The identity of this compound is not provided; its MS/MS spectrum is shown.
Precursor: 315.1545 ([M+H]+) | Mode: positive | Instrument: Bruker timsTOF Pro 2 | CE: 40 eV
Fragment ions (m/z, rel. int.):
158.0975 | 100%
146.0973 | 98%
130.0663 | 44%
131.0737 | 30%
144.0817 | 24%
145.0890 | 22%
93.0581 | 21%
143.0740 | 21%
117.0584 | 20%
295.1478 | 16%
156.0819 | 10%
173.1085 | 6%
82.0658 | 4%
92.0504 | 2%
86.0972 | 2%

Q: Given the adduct [M+H]+, what is the neutral mass? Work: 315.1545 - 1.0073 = 314.1472 Da.
Mass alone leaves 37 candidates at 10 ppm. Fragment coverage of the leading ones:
C13H17F3N6 +1.7 ppm, 100%
C10H18F4N6O -1.9 ppm, 100%
C15H23FN2O2S +2.5 ppm, 100%
C15H20F2N2O3 +9.6 ppm, 100%
Fragment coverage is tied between C15H23FN2O2S and C13H17F3N6; the assignment is C15H23FN2O2S (+2.5 ppm, RDBE 5).
Identify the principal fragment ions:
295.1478 C15H23N2O2S+, loss of hydrogen fluoride (FH)
145.0890 C10H11N+, loss of C5H13FNO2S
82.0658 C5H8N+, loss of C10H16FNO2S
For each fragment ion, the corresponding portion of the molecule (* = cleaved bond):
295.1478 *C1(Cc2ccccn2)CCN(S(=O)(=O)CC(C)C)CC1
ID: CC(C)CS(=O)(=O)N1CCC(F)(Cc2ccccn2)CC1  FORMULA: C15H23FN2O2S
